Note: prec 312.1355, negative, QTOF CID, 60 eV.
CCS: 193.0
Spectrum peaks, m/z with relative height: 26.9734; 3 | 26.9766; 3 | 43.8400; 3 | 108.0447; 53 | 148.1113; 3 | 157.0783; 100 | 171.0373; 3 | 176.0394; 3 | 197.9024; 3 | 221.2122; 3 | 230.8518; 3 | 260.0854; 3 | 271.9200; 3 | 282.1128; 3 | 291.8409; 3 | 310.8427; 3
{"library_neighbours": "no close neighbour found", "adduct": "[M-H]-", "neutral_mass": "313.1426", "candidate_formulas": "C8H21FN7O3P (+0.1 ppm), C17H19N3O3 (+0.4 ppm), C11H21F2N3O5 (-6.9 ppm); 36 CHNOPSFCl formulas within 10 ppm", "formula": "C17H19N3O3", "fragments": "157.0783 C10H9N2-; 108.0447 C6H6NO-", "smiles": "Cn1nc(-c2ccccc2)cc1C(=O)NC1CCCC1C(=O)O", "name": "(1S,2R)-2-(1-methyl-3-phenyl-1H-pyrazole-5-amido)cyclopentane-1-carboxylic acid"}
